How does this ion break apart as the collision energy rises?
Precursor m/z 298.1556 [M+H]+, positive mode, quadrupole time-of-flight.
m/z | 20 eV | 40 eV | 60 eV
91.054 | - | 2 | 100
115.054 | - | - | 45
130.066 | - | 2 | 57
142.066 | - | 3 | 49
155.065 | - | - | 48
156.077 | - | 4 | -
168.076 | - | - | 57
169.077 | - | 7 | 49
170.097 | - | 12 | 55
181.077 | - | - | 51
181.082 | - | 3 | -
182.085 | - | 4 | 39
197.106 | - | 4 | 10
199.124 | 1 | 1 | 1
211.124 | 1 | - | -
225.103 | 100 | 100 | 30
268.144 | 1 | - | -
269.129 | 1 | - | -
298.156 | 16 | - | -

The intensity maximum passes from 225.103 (C14H13N2O+) at low energy to 91.054 (C7H7+) at high energy.
Based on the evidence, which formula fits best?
C17H19N3O2
Annotation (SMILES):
Cc1ccccc1-n1nc(C(=O)N2CCOC2)c2c1CCC2
Proposed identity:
3-[1-(2-methylphenyl)-1H,4H,5H,6H-cyclopenta[c]pyrazole-3-carbonyl]-1,3-oxazolidine
